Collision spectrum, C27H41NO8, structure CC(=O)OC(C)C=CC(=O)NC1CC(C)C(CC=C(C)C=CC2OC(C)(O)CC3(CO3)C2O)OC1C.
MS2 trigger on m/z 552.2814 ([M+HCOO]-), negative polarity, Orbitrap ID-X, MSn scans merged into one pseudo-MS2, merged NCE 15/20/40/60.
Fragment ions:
mz <- c(111.0447, 69.0345, 99.0446, 59.0136, 83.0502, 96.0216, 44.9977, 41.0031, 129.0551, 81.0343, 316.1914, 376.2127, 55.0188, 67.0189, 84.0217, 93.0345, 51.0239, 43.0188, 89.0238, 272.1655)
intensity <- c(100.0, 44.9, 38.0, 35.1, 34.0, 28.7, 28.5, 19.7, 17.6, 12.4, 12.0, 11.7, 8.9, 8.9, 7.0, 7.0, 4.0, 3.9, 2.9, 2.9)
annotation <- c("C6H7O2-", "C4H5O-", "C5H7O2-", "C2H3O2-", "C5H7O-", "C5H4O2-", "CHO2-", "C2HO-", "C6H9O3-", "C5H5O-", "C19H26NO3-", "C21H30NO5-", "C3H3O-", "C4H3O-", "C4H4O2-", "C6H5O-", "C4H3-", "C2H3O-", NA, "C17H22NO2-")
